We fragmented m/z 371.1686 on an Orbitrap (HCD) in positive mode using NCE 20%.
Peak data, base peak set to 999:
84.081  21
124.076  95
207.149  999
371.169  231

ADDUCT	[M+H]+
FORMULA	C17H21F3N4O2
DIAGNOSTIC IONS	84.081 = tetrahydropyridinium (piperidine type)
RDBE	8
SMILES	C(F)(F)(F)c1ccnc(OC2CCN(Cc3ncoc3C(C)C)CC2)n1
